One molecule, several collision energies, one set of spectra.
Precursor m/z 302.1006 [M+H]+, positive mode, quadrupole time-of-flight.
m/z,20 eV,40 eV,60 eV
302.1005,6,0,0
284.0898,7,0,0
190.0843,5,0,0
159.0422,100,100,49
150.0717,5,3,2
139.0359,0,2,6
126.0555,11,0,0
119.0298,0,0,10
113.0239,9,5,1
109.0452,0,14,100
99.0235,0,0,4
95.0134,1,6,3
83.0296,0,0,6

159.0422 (C8H6F3+) rules the low-energy spectrum, and 109.0452 (C7H6F+) rules the high-energy one.
Fragments	159.0422 C8H6F3+, 126.0555 C6H8NO2+, 109.0452 C7H6F+
Formula	C14H14F3NO3
Smiles	CN(Cc1ccccc1C(F)(F)F)C(=O)C1(C(=O)O)CC1
